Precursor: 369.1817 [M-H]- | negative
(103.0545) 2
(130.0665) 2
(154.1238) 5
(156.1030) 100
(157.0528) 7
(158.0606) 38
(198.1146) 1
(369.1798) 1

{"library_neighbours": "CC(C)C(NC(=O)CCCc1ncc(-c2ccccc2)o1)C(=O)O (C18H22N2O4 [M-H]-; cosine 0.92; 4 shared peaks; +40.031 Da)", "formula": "C21H26N2O4", "fragments": "158.0606 C10H8NO-; 156.1030 C8H14NO2-; 154.1238 C9H16NO-", "groups": "carboxylic acid; amide; benzene ring; piperidine", "smiles": "O=C(O)CCC1CCCN(C(=O)CCCc2ncc(-c3ccccc3)o2)C1", "name": "3-{1-[4-(5-phenyl-1,3-oxazol-2-yl)butanoyl]piperidin-3-yl}propanoic acid", "instrument": "Bruker timsTOF Pro 2", "collision_energy": "40 eV", "ccs": "200.4"}
